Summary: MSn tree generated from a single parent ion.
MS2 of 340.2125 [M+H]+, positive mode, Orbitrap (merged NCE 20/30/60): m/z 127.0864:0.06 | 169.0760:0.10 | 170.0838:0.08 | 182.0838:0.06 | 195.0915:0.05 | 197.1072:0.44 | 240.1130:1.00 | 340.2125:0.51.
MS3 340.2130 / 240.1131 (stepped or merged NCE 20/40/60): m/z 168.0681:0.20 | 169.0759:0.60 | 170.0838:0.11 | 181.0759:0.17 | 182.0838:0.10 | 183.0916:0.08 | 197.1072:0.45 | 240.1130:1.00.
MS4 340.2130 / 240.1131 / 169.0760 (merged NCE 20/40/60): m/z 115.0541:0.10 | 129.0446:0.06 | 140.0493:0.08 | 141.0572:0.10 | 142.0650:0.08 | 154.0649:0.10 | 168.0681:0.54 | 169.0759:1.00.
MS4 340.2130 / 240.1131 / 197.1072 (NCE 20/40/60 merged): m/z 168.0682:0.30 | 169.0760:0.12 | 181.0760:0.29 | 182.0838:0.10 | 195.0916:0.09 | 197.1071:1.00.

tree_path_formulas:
C19H26N5O+, minus C5H12N2 gives C14H14N3O+, minus C3H5NO gives C11H9N2+
C19H26N5O+, minus C5H12N2 gives C14H14N3O+, minus CHNO gives C13H13N2+
Composition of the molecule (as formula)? C19H25N5O. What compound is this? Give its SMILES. CN1CCN(C(=O)N2CCC(c3ccc4cccnc4n3)CC2)CC1.
